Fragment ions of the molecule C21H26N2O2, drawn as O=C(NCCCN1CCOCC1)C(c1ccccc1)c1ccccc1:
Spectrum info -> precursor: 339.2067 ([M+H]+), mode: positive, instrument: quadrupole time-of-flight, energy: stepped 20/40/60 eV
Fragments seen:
100.077 Th / 3 (C5H10NO+)
128.108 Th / 3 (C7H14NO+)
152.063 Th / 15
165.071 Th / 15 (C13H9+)
167.087 Th / 100 (C13H11+)
252.139 Th / 43 (C17H18NO+)
339.208 Th / 58 (C21H27N2O2+)
Ion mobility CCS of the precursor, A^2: 182.1
